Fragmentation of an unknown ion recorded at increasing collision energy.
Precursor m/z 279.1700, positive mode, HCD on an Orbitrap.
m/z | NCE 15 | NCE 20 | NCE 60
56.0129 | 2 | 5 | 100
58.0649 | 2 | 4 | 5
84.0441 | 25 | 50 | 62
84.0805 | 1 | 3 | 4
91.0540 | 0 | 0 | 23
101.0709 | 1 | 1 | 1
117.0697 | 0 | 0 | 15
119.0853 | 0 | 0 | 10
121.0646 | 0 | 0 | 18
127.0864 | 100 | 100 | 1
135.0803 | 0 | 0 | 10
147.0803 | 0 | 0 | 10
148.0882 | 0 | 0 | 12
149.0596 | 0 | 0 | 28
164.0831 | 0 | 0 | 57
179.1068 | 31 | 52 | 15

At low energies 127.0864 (C6H11N2O+) dominates the spectrum; 56.0129 (C2H2NO+) does so at high energies.
Adduct	[M+H]+
Fragments	179.1068 C11H15O2+; 164.0831 C10H12O2+; 149.0596 C9H9O2+; 148.0882 C10H12O+; 135.0803 C9H11O+; 127.0864 C6H11N2O+; 121.0646 C8H9O+; 117.0697 C9H9+
Formula	C15H22N2O3
Smiles	COc1cc(C)c(C(C)NC(=O)N2CCC2)cc1OC
